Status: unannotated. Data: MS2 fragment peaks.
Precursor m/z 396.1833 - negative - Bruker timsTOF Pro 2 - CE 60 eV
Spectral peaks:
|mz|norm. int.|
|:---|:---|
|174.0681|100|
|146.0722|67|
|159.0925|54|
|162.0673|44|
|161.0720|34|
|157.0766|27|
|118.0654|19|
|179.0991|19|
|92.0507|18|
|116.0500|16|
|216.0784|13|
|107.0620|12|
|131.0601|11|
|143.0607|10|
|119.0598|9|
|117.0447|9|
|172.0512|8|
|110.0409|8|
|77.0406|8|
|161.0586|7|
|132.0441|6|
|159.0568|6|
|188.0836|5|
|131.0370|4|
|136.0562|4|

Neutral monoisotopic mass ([M-H]-): 396.1833 + 1.0073 = 397.1906 Da
Formula: C21H24FN5O2, -2.1 ppm, RDBE 12 (one of 68 candidates at 10 ppm).
Identify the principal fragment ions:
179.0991 C10H12FN2-, loss of C11H11N3O2
162.0673 C8H8N3O-, loss of C13H15FN2O
161.0720 C9H9N2O-, loss of C12H14FN3O
159.0925 C10H11N2-, loss of C11H12FN3O2
157.0766 C10H9N2-, loss of C11H14FN3O2
146.0722 C8H8N3-, loss of C13H15FN2O2
118.0654 C8H8N-, loss of C13H15FN4O2
Parts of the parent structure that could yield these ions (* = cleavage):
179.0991 *N1CCN(c2ccccc2F)CC1
162.0673 *c1c(C)nc2cc(O)nn2c1C
159.0925 *c1ccccc1N1CCN(*)CC1
157.0766 *c1ccccc1N1CCN(*)CC1
The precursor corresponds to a C21H24FN5O2 species with structure Cc1nc2cc(O)nn2c(C)c1CCC(=O)N1CCN(c2ccccc2F)CC1.
